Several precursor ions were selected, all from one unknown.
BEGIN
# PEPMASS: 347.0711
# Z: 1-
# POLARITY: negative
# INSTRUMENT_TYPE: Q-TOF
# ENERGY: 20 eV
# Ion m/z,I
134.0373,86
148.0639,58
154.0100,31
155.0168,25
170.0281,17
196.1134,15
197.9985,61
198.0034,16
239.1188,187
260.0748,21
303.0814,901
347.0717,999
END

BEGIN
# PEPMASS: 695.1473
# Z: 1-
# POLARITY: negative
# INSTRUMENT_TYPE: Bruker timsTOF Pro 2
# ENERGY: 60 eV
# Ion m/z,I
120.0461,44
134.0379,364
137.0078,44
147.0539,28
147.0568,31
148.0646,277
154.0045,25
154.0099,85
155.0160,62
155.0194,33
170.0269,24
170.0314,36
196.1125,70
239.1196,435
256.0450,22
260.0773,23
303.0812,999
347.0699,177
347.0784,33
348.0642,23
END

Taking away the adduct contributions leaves 348.0784 from 347.0711 as [M-H]-; 348.0773 from 695.1473 as [2M-H]-.
FORMULA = C16H16N2O5S
FRAGMENTS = from the [M-H]- precursor, 303.0814 C15H15N2O3S-, 197.9985 C8H6O4S-, 154.0100 C7H6O2S-, 148.0639 C8H8N2O-, 134.0373 C8H6O2-
SMILES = Cc1cc(C(=O)O)ccc1S(=O)(=O)N(C)c1ccc(C(N)=O)cc1
